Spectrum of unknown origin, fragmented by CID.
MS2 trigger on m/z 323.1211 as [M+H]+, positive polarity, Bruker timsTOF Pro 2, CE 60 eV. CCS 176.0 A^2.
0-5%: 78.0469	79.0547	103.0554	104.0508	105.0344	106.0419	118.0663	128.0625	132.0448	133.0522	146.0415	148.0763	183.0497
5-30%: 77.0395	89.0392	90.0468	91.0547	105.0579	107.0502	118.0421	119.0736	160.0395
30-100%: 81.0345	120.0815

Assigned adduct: [M+H]+. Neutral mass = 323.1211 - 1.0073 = 322.1138 Da.
Mass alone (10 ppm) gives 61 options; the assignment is C16H16F2N2O3, error +2.9 ppm, RDBE 9.
Fragment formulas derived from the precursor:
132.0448 C8H6NO+, loss of C8H11F2NO2
104.0508 C4H7FNO+, loss of C12H10FNO2
91.0547 C7H7+, loss of C9H10F2N2O3; benzyl/tropylium
90.0468 C7H6+, loss of C9H11F2N2O3
Interpreted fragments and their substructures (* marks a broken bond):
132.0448 *c1ccc(C(=O)NC)cc1
91.0547 *Cc1ccc(*)cc1
90.0468 *Cc1ccc(*)cc1
Top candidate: 4-({2,2-difluoro-N-[(furan-2-yl)methyl]acetamido}methyl)-N-methylbenzamide, C16H16F2N2O3, SMILES CNC(=O)c1ccc(CN(Cc2ccco2)C(=O)C(F)F)cc1
